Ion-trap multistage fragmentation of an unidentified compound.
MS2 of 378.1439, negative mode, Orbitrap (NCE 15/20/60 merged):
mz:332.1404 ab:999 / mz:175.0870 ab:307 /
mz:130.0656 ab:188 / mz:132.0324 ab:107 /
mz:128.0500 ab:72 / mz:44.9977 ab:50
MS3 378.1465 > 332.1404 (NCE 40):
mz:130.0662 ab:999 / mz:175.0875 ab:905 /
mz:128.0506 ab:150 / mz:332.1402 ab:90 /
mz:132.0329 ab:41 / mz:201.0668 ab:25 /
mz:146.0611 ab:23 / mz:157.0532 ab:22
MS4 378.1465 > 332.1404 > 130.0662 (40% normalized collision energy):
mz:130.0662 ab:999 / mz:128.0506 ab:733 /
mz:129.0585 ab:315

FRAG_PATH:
C21H20N3O4- -(CH2O2)-> C20H18N3O2- -(C11H10N2O2)-> C9H8N-
Q: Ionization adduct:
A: [M+HCOO]-
Q: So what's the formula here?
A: C20H19N3O2
Q: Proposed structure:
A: CC(C)c1nc2cc(NC(=O)Cc3c[nH]c4ccccc34)ccc2o1
